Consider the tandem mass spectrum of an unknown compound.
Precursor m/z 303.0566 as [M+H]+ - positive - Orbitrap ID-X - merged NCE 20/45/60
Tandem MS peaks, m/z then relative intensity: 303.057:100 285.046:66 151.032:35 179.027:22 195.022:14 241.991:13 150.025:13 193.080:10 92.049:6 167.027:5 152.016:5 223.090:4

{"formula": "C11H15N2O4PS", "smiles": "CC(C)Cc1sc(N)nc1-c1ccc(P(=O)(O)O)o1"}
